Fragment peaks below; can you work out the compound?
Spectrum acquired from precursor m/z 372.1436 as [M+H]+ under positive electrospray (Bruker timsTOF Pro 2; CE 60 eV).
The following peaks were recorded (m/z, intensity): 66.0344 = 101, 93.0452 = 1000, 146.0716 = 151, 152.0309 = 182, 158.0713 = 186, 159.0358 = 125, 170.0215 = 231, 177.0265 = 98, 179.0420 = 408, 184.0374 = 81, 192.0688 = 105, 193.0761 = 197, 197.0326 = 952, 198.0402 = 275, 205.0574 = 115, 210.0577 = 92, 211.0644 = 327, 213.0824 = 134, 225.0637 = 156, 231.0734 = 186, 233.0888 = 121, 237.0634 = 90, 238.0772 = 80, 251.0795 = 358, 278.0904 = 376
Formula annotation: C19H16F3N5
Which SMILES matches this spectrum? N#Cc1cc(N2CCC(c3nnc4ccccn34)CC2)ccc1C(F)(F)F
